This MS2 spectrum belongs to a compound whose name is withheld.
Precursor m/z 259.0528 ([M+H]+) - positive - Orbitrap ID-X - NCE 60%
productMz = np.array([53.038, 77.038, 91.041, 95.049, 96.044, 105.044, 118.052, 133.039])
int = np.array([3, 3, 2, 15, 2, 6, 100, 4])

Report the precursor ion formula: C13H11N2O2S+. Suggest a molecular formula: C13H10N2O2S. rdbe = 10. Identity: 1-(Phenylsulfonyl)-4-azaindole. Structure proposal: O=S(=O)(c1ccccc1)n1ccc2ncccc21.
